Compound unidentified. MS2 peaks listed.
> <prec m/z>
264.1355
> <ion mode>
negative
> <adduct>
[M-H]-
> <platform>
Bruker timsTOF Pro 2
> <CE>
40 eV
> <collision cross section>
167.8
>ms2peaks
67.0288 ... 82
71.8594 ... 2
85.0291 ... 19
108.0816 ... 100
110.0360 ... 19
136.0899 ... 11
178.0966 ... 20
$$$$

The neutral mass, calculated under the [M-H]- assumption, is 264.1355 + 1.0073 = 265.1428 Da.
11 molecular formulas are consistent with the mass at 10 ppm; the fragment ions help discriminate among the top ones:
C13H19N3O3 +0.5 ppm, 99%
C10H20FN3O4 -3.8 ppm, 91%
C7H20N7O2P +4.4 ppm, 99%
C11H16FN7 -8.8 ppm, 91%
Result: C13H19N3O3 (+0.5 ppm, RDBE 6). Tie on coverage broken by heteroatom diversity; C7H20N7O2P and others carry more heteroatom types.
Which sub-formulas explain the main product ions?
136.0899 C7H10N3-, loss of C6H8O3
110.0360 C4H4N3O-, loss of C9H14O2
85.0291 C4H5O2-, loss of C9H13N3O
67.0288 C3H3N2-, loss of C10H15NO3
Matched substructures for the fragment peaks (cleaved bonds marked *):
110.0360 *NC(=O)c1ccnn1*
85.0291 *CC(C)C(=O)O
67.0288 *c1ccnn1*
In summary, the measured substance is CC(CNC(=O)c1ccnn1C1CCCC1)C(=O)O, of composition C13H19N3O3.
